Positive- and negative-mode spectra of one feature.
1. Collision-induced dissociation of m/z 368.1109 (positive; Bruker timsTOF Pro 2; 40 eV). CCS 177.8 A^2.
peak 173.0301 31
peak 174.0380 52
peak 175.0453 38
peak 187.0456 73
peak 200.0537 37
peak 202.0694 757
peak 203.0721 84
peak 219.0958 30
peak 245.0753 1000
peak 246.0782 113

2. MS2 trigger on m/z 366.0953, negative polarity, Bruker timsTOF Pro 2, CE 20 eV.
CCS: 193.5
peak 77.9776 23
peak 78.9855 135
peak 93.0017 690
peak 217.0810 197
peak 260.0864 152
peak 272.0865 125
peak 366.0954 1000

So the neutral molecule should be 367.1036 from 368.1109 as [M+H]+, 367.1026 from 366.0953 as [M-H]-.
Q: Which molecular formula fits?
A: C16H21N3O3S2
Q: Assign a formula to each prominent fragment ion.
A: from the [M-H]- precursor, 272.0865 C14H14N3OS-, 260.0864 C13H14N3OS-, 217.0810 C12H13N2S-, 93.0017 C2H5O2S-, 78.9855 CH3O2S-
Q: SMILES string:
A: CS(=O)(=O)CCNC(=O)N1CCC(c2nc3ccccc3s2)CC1
